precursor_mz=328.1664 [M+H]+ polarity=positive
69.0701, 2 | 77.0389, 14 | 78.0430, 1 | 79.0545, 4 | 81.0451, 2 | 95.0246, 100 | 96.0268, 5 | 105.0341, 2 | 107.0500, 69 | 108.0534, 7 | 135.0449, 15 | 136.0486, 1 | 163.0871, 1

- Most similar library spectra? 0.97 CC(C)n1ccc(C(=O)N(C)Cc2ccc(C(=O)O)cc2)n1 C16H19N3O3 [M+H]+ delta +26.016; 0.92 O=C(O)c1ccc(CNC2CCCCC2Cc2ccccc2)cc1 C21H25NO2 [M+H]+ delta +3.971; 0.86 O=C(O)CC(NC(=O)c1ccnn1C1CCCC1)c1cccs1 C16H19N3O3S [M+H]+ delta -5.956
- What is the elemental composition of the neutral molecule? C18H21N3O3
- Which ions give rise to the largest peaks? 135.0449 C8H7O2+, 107.0500 C7H7O+, 95.0246 C4H3N2O+
- Proposed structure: c1cc(C(=O)N(C)Cc2ccc(C(=O)O)cc2)nn1C1CCCC1
- Which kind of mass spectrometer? Bruker timsTOF Pro 2
- CE: 60 eV
- Collision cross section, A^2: 184.4
